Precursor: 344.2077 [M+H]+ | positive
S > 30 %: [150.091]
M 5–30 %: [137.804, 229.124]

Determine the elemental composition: C18H25N5O2
Which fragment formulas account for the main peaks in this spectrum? 150.091 C9H12NO+
Please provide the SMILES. CCc1nn(C)cc1NC(=O)N1CCN(c2ccccc2OC)CC1
Instrument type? Bruker timsTOF Pro 2
CE: 60 eV
Collision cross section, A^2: 255.2
